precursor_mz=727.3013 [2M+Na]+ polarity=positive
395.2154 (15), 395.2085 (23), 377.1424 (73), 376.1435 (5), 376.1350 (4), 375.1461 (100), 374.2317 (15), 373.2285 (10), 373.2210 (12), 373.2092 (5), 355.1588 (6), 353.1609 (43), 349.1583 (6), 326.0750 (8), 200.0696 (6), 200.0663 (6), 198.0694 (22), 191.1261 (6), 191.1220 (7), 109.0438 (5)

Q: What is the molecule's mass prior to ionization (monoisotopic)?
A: 352.1554
Q: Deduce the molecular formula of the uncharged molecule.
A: C18H25ClN2O3
Q: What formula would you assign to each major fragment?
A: 198.0694 C10H13ClNO+
Q: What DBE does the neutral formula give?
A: 7
Q: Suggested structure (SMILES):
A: COC1CCC(NC(=O)N2CCOC(c3ccc(Cl)cc3)C2)CC1
Q: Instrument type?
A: Bruker timsTOF Pro 2
Q: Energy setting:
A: 20/40/60 eV combined
Q: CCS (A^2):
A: 270.4
